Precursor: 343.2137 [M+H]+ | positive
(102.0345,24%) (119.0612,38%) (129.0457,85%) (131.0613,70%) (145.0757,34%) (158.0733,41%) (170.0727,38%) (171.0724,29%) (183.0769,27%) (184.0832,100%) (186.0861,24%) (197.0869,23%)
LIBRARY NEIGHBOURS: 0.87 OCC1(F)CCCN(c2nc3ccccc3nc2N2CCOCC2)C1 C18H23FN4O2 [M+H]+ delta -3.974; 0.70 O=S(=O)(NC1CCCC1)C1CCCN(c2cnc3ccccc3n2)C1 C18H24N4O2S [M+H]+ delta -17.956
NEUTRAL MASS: 342.2056
CANDIDATE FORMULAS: C19H26N4O2 (+2.5 ppm), C9H24F2N10O2 (+3.6 ppm), C19H34OS2 (+3.8 ppm), C16H30N4O2S (-7.4 ppm); 33 CHNOPSFCl formulas within 10 ppm
FORMULA: C19H26N4O2
SMILES: CC(O)C1CCCN(c2nc3ccccc3nc2N2CCOCC2)C1
INSTRUMENT: Bruker timsTOF Pro 2
COLLISION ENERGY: 60 eV
CCS: 182.2
